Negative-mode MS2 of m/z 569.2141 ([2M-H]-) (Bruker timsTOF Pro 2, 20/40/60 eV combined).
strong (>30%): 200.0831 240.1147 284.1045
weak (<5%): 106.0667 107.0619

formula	C15H15N3O3
fragments	284.1045 C15H14N3O3-, 240.1147 C14H14N3O-, 200.0831 C11H10N3O-
smiles	O=C(O)Cc1cccc(NC(=O)c2cnn(C3CC3)c2)c1
name	2-[3-(1-cyclopropyl-1H-pyrazole-4-amido)phenyl]acetic acid
